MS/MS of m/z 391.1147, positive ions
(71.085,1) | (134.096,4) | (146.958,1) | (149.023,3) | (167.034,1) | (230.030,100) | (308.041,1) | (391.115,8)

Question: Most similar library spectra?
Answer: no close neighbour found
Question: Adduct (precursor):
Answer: [M+H]+
Question: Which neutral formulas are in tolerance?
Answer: C19H22N2O3S2 (+0.6 ppm), C9H18ClF3N10S (-0.8 ppm), C13H24FO10P (-4.3 ppm); 86 CHNOPSFCl formulas within 5 ppm
Question: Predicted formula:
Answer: C19H22N2O3S2
Question: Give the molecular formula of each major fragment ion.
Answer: 230.030 C9H12NO2S2+, 134.096 C9H12N+
Question: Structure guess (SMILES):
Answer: O=C(C1CCCCN1S(=O)(=O)c1cccs1)N1CCc2ccccc2C1
Question: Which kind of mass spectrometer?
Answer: Orbitrap ID-X
Question: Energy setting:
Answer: NCE 20
